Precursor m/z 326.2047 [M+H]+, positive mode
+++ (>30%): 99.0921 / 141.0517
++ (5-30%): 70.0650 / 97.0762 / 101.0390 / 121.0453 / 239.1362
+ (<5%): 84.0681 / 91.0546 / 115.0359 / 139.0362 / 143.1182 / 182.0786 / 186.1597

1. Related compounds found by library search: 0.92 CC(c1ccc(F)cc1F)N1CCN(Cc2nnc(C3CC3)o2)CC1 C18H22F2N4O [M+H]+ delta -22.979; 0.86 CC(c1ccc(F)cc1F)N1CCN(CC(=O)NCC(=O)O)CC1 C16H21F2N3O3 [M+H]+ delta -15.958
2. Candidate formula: C17H25F2N3O
3. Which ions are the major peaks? 239.1362 C13H17F2N2+, 141.0517 C8H7F2+, 121.0453 C8H6F+, 101.0390 C8H5+, 99.0921 C5H11N2+, 97.0762 C5H9N2+, 84.0681 C4H8N2+, 70.0650 C4H8N+
4. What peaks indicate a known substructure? 91.0546 = benzyl/tropylium
5. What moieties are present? amide, tertiary amine, benzene ring, piperazine, aryl fluoride
6. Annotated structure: CC(C)NC(=O)CN1CCN(C(C)c2cccc(F)c2F)CC1
7. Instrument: Bruker timsTOF Pro 2
8. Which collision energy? 40 eV
9. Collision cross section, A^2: 175.6
